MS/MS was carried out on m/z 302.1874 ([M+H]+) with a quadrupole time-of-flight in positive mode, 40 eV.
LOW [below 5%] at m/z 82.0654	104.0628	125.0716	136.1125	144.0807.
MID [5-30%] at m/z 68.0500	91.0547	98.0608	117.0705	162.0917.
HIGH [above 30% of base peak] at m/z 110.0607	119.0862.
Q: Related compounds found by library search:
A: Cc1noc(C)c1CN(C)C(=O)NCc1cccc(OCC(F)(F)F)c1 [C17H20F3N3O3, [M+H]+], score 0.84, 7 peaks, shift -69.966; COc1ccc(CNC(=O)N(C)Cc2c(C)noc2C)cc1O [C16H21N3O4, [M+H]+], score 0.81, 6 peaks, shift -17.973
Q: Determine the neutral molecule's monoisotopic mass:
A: 301.1790
Q: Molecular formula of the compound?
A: C17H23N3O2
Q: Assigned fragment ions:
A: 162.0917 C10H12NO+, 144.0807 C10H10N+, 119.0862 C9H11+, 117.0705 C9H9+, 110.0607 C6H8NO+, 98.0608 C5H8NO+, 91.0547 C7H7+, 68.0500 C4H6N+
Q: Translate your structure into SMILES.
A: Cc1cccc(CCNC(=O)N(C)Cc2c(C)noc2C)c1
